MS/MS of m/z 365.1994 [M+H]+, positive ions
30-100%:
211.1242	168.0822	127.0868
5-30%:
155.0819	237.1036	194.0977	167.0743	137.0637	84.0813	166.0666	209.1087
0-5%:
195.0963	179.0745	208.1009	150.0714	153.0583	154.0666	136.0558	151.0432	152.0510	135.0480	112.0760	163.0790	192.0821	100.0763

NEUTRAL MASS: 364.1911
FORMULA: C18H25FN4O3
FRAGMENTS: 211.1242 C11H16FN2O+, 168.0822 C9H11FNO+, 127.0868 C6H11N2O+
SMILES: COc1cc(N2CCN(C(=O)NC3C(=O)NCCC3C)CC2)ccc1F
INSTRUMENT: Bruker timsTOF Pro 2
COLLISION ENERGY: 40 eV
CCS: 186.8
